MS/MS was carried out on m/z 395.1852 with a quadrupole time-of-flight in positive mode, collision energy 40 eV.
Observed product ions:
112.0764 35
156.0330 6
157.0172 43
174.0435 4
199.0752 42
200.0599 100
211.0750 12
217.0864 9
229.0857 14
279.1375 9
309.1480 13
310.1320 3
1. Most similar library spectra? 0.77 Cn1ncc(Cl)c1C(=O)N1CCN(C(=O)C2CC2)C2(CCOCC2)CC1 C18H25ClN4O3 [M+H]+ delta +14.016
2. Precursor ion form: [M+H]+
3. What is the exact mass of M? 394.1772
4. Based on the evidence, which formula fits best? C19H27ClN4O3
5. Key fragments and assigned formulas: 200.0599 C8H11ClN3O+; 157.0172 C6H6ClN2O+; 112.0764 C6H10NO+
6. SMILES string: Cc1c(Cl)c(C(=O)N2CCN(C(=O)C3CC3)C3(CCOCC3)CC2)nn1C
7. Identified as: 10-(4-chloro-1,5-dimethyl-1H-pyrazole-3-carbonyl)-7-cyclopropanecarbonyl-3-oxa-7,10-diazaspiro[5.6]dodecane
